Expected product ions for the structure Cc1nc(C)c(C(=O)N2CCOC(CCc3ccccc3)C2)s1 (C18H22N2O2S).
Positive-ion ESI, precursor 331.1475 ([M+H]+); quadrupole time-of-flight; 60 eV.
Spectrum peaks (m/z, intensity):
BIG PEAKS (over 30%): 70.995 / 91.055 [C7H7+] / 112.022 [C5H6NS+] / 131.086 [C10H11+] / 140.017 [C6H6NOS+] | MID-SIZE PEAKS (5 to 30%): 70.029 [C3H4NO+] / 89.039 [C7H5+] / 98.991 / 105.071 [C8H9+] / 113.030 [C5H7NS+] / 114.038 [C5H8NS+] / 115.055 [C9H7+] / 116.063 [C9H8+] / 125.016 [C5H5N2S+] / 127.046 / 128.063 [C10H8+] / 129.071 [C10H9+] | SMALL PEAKS (up to 5%): 169.043 [C7H9N2OS+]
Ion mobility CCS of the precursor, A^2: 173.5
